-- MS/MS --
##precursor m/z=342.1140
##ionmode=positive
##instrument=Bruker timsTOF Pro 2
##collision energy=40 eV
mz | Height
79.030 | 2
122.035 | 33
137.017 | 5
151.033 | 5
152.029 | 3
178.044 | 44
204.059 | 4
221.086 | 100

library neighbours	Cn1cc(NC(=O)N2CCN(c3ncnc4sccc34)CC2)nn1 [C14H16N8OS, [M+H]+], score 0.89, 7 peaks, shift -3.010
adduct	[M+H]+
formula	C15H15N7OS
fragments	221.086 C10H13N4S+, 204.059 C10H10N3S+, 178.044 C8H8N3S+, 137.017 C6H5N2S+, 122.035 C5H4N3O+
smiles	c1cncnc1NC(=O)N1CCN(c2ncnc3sccc23)CC1
